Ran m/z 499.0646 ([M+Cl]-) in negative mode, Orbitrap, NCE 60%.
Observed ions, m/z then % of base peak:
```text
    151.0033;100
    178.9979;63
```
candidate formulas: C21H20O12 (-0.6 ppm), C15H27ClFN2O7PS (+0.6 ppm), C15H21FN6O6S2 (+0.9 ppm), C15H26Cl2N2O10 (-2.7 ppm), C15H30ClN2O6PS2 (-4.2 ppm); 203 CHNOPSFCl formulas within 5 ppm
formula: C21H20O12
class: Flavonoid glycosides
np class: Shikimates and Phenylpropanoids / Flavonoids / Flavonols
name: quercetin-3'-glucoside
smiles: O=c1c(O)c(-c2ccc(O)c(OC3OC(CO)C(O)C(O)C3O)c2)oc2cc(O)cc(O)c12
reported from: Gossypium hirsutum, Gossypium arboreum
